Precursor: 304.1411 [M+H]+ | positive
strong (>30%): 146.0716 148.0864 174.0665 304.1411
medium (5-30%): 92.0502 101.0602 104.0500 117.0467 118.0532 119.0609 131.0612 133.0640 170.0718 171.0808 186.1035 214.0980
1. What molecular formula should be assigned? C14H17N5O3
2. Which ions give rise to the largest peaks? 104.0500 C7H6N+; 101.0602 C5H9O2+
3. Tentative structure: n1cn(-c2cccc(NC(=O)C3OCCOC3C)c2C)nn1
4. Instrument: Bruker timsTOF Pro 2
5. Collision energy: 20/40/60 eV combined
6. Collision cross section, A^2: 180.5
